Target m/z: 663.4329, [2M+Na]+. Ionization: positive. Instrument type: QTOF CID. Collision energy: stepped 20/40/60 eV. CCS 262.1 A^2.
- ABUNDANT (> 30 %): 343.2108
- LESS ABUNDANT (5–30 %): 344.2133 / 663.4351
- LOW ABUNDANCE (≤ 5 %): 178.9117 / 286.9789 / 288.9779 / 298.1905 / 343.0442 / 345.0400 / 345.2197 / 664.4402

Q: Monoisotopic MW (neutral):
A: 320.2212
Q: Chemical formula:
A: C17H28N4O2
Q: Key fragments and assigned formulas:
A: 343.2108 C17H28N4NaO2+
